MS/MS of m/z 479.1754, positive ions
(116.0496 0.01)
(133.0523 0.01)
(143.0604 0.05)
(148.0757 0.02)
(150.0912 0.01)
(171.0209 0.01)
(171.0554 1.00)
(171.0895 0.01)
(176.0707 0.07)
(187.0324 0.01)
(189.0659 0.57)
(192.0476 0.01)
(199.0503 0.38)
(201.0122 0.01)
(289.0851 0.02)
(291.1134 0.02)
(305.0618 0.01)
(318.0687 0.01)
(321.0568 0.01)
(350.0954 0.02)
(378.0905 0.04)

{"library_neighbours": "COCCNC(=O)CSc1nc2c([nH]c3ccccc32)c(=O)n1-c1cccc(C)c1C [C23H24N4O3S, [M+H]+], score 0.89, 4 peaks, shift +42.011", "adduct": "[M+H]+", "neutral_mass": "478.1675", "formula": "C25H26N4O4S", "fragments": "378.0905 C20H16N3O3S+", "smiles": "c1cc(OC)c(-n2c(SCC(=O)NCC3CCCO3)nc3c([nH]c4ccccc43)c2=O)cc1C", "instrument": "Orbitrap ID-X", "collision_energy": "60% (normalized)"}
